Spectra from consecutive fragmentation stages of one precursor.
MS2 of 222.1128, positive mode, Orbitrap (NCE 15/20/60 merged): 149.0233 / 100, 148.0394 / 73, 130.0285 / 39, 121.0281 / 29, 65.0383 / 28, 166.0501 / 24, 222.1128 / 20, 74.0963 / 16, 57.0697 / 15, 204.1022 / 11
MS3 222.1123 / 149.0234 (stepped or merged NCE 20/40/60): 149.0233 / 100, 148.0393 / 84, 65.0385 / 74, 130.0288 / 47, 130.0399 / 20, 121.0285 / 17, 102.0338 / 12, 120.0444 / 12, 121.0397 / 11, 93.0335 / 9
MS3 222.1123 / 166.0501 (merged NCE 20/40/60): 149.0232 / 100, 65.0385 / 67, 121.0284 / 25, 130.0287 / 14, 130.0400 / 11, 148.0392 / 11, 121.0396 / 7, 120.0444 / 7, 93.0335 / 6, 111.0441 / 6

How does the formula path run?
C12H16NO3+, minus C4H11N gives C8H5O3+
C12H16NO3+, minus C4H8 gives C8H8NO3+
Question: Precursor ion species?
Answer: [M+H]+
Question: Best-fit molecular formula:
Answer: C12H15NO3
Question: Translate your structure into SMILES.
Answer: CC(C)(C)NC(=O)c1ccccc1C(=O)O
